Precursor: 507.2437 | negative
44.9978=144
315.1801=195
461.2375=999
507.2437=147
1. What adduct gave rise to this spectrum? [M+HCOO]-
2. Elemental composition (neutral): C22H38O10
3. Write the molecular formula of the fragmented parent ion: C23H39O12-
4. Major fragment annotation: 461.2375 C22H37O10-, 315.1801 C16H27O6-, 44.9978 CHO2-
5. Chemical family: Lipids and lipid-like molecules / Prenol lipids
6. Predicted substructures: alcohol; glycoside
7. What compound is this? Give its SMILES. CC1OC(OCC2OC(OCC3CCC4CC3C4(C)C)C(O)C(O)C2O)C(O)C(O)C1O
8. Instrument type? Orbitrap ID-X
9. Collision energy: NCE 20%
